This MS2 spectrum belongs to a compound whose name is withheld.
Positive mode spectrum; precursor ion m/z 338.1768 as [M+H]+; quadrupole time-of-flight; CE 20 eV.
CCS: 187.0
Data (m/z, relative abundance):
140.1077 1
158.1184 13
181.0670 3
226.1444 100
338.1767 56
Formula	C18H24FNO4
Smiles	O=C(O)CCC1CCN(C(=O)CCCOc2ccc(F)cc2)CC1
